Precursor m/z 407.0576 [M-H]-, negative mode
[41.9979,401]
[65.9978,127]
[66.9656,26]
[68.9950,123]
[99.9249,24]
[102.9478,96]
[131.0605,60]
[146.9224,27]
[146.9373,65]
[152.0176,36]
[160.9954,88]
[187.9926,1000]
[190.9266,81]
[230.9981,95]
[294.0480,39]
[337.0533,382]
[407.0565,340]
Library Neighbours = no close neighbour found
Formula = C15H10F6N4O3
Smiles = Cc1ccc(-n2c3c(c(=O)[nH]c2=O)C(C(F)(F)F)(C(F)(F)F)NC(=O)N3)cc1
Name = 1-(4-methylphenyl)-5,5-bis(trifluoromethyl)-5,8-dihydropyrimido[4,5-d]pyrimidine-2,4,7(1H,3H,6H)-trione
Instrument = Orbitrap ID-X
Collision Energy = merged NCE 20/45/60
